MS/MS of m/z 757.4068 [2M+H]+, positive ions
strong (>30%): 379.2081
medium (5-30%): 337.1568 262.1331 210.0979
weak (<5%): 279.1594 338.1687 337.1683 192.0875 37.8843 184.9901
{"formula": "C17H26N6O4", "precursor_ion": "C34H53N12O8+", "fragments": "210.0979 C8H12N5O2+, 192.0875 C8H10N5O+", "smiles": "CC(C)OCC(=O)NCC1(C)CN(c2nc3c(cnn3C)c(=O)[nH]2)CCO1", "instrument": "Bruker timsTOF Pro 2", "collision_energy": "40 eV", "ccs": "292.3"}
